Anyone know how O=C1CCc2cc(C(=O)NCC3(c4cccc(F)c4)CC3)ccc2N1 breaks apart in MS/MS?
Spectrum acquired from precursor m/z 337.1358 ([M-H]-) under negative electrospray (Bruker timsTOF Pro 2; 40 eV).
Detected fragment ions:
mz: 146.061, int: 999 <C9H8NO->; mz: 145.054, int: 974 <C9H7NO->; mz: 337.137, int: 633 <C20H18FN2O2->; mz: 189.067, int: 515 <C10H9N2O2->; mz: 201.067, int: 500 <C11H9N2O2->; mz: 144.046, int: 204 <C9H6NO->; mz: 159.069, int: 103 <C10H9NO->; mz: 173.047, int: 94 <C10H7NO2->; mz: 171.056, int: 89 <C10H7N2O->; mz: 118.064, int: 33; mz: 131.037, int: 23 <C8H5NO->; mz: 128.052, int: 21; mz: 173.052, int: 21
